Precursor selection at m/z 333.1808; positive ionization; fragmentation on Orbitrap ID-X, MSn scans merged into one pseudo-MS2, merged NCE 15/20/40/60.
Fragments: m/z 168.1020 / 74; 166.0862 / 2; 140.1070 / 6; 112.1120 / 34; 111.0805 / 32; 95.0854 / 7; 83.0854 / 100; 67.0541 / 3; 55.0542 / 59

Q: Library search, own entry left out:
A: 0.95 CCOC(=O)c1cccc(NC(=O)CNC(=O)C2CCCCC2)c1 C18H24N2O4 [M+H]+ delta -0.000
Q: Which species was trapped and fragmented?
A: [M+H]+
Q: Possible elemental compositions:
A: C18H24N2O4 (-0.3 ppm), C18H30ClFS (-1.7 ppm), C11H24N8O2S (-2.3 ppm), C13H24F4N2O3 (+3.7 ppm), C8H26Cl2N10 (+4.9 ppm); 18 CHNOPSFCl formulas within 5 ppm
Q: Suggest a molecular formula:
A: C18H24N2O4
Q: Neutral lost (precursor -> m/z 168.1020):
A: C9H11NO2
Q: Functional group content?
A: ester; amide; methoxy; benzene ring
Q: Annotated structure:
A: COC(=O)c1ccc(NC(=O)CNC(=O)C2CCCCC2)c(C)c1
Q: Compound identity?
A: Methyl 4-(2-(cyclohexanecarboxamido)acetamido)-3-methylbenzoate
